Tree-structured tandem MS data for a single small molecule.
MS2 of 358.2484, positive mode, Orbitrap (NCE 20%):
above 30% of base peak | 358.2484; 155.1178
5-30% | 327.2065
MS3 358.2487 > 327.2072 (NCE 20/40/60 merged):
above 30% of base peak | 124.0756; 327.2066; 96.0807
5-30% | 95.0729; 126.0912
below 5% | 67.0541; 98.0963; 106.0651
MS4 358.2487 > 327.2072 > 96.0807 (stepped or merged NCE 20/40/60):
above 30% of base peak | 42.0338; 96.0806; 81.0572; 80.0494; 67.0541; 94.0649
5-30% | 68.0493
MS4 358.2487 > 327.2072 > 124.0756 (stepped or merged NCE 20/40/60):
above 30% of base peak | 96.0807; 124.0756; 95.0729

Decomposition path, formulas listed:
C21H32N3O2+ -(CH5N)-> C20H27N2O2+ -(C14H17NO2)-> C6H10N+
C21H32N3O2+ -(CH5N)-> C20H27N2O2+ -(C13H17NO)-> C7H10NO+
Question: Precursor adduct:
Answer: [M+H]+
Question: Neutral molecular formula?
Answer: C21H31N3O2
Question: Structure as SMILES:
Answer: CNC(=O)C1CCN(CC(=O)N2CCC(Cc3ccccc3)CC2)CC1
